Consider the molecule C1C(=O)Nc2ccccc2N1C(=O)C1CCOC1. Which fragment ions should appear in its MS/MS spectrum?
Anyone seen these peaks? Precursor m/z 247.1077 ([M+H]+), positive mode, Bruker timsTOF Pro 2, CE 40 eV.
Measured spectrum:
94.0653 42
119.0607 65
121.0765 100
131.0625 53
132.0684 50
133.0760 41
147.0559 49
149.0716 84
171.0556 20
172.0631 21
173.0716 52
201.0668 36
